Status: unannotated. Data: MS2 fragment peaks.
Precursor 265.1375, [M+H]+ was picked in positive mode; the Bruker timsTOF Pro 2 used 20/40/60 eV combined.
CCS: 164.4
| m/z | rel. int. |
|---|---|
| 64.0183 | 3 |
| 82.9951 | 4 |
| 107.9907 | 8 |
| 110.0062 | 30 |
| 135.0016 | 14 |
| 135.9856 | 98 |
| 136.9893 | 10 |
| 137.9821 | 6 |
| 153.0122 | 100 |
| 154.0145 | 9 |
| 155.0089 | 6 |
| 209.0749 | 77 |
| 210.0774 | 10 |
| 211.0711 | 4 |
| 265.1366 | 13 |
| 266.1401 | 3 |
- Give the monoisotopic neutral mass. 264.1296
- Calculated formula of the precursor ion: C14H21N2OS+
- Major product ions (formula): 209.0749 C10H13N2OS+, 153.0122 C6H5N2OS+, 135.9856 C6H2NOS+
- Composition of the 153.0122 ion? C6H5N2OS+
- Which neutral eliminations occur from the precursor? C4H8 (butene) to 209.0749
- Best-fit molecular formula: C14H20N2OS
- Rings/DBs: 6
- Functional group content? amide, nitrile, thiophene
- Output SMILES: CCCCN(C(=O)c1cc(C#N)cs1)C(C)CC
